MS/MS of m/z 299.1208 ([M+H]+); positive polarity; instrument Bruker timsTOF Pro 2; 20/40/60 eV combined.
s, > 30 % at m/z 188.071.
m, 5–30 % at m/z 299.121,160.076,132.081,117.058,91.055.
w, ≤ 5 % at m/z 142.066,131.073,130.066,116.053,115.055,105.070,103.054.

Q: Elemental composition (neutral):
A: C14H16F2N2O3
Q: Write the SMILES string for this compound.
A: CN1C(=O)CCc2cc(C(=O)NCC(O)C(F)F)ccc21
